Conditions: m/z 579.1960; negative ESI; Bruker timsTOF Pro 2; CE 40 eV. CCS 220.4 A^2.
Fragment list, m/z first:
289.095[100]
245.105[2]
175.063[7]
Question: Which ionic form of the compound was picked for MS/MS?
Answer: [2M-H]-
Question: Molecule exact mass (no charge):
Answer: 290.1015
Question: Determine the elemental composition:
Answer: C13H14N4O4
Question: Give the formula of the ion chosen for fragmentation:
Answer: C26H27N8O8-
Question: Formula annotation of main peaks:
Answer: 289.095 C13H13N4O4-, 175.063 C8H7N4O-
Question: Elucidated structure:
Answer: Cn1nnc2cc(C(=O)NC3CCOC3C(=O)O)ccc21
Question: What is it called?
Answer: rac-(2R,3S)-3-(1-methyl-1H-1,2,3-benzotriazole-5-amido)oxolane-2-carboxylic acid
